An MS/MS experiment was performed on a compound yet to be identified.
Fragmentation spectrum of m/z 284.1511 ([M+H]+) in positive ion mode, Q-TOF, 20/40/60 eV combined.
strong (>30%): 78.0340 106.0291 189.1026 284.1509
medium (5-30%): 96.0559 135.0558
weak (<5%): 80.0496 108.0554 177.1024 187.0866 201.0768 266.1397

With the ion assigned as [M+H]+, the free molecule has mass 284.1511 - 1.0073 = 283.1438.
16 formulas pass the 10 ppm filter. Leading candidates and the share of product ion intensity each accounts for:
C15H17N5O +1.8 ppm, 100%
C12H18FN5O2 -2.2 ppm, 98%
C13H22N3O2P -4.0 ppm, 99%
C14H22ClN3O -4.6 ppm, 83%
C14H21NO5 +6.5 ppm, 78%
Candidate C15H17N5O preferred (+1.8 ppm, RDBE 10); candidates such as C13H22N3O2P achieve the same coverage only with more heteroatom kinds.
Fragment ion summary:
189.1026 C11H13N2O+, loss of C4H5N3
135.0558 C7H7N2O+, loss of C8H11N3
106.0291 C6H4NO+, loss of C9H14N4
96.0559 C4H6N3+, loss of C11H12N2O
78.0340 C5H4N+, loss of C10H14N4O
Substructure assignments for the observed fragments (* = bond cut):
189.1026 *C1CCN(C(=O)c2ccncc2)CC1
106.0291 *C(=O)c1ccncc1
96.0559 *Nc1cccnn1
78.0340 *c1ccncc1
The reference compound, O=C(c1ccncc1)N1CCC(Nc2cccnn2)CC1, has the formula C15H17N5O.
